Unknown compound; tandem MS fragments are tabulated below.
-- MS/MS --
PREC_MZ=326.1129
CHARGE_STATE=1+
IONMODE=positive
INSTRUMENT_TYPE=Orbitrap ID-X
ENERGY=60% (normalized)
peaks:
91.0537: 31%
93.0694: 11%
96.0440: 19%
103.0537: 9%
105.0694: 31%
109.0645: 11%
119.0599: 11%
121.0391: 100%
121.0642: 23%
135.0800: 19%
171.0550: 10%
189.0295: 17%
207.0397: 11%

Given [M+H]+, one obtains M = 326.1129 - 1.0073 = 325.1056 Da.
Candidates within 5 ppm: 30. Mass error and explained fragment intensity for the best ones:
C12H16ClN7O2 +0.7 ppm, 96%
C11H16N7O3P +1.2 ppm, 96%
C17H15N3O4 -1.9 ppm, 100%
C10H15N9O2S -4.1 ppm, 100%
C12H18F3N3O2S -4.8 ppm, 97%
Equal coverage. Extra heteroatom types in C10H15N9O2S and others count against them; C17H15N3O4 stands (-1.9 ppm, RDBE 12).
Proposed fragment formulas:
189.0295 C9H5N2O3+, loss of C8H11NO
121.0642 C8H9O+, loss of C9H7N3O3
119.0599 C7H7N2+, loss of C10H9NO4
109.0645 C7H9O+, loss of C10H7N3O3
105.0694 C8H9+, loss of C9H7N3O4
93.0694 C7H9+, loss of C10H7N3O4
91.0537 C7H7+, loss of C10H9N3O4; benzyl/tropylium
For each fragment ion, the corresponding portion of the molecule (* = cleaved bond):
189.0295 *C(=O)c1c(O)nc2ccccn2c1=O
121.0642 *Cc1ccccc1OC
109.0645 *c1ccccc1OC
93.0694 *Cc1ccccc1*
Hence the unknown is COc1ccccc1CNC(=O)c1c(O)nc2ccccn2c1=O, corresponding to C17H15N3O4.
Alternative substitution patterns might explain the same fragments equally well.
